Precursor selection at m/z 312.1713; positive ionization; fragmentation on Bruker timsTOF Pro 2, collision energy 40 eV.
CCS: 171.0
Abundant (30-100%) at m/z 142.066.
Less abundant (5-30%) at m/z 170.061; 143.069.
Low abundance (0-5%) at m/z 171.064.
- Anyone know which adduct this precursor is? [M+H]+
- Which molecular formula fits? C18H21N3O2
- Product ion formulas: 170.061 C11H8NO+; 142.066 C10H8N+
- Please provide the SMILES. CC1CCC(C(N)=O)CN1C(=O)Cc1cccc2cccnc12
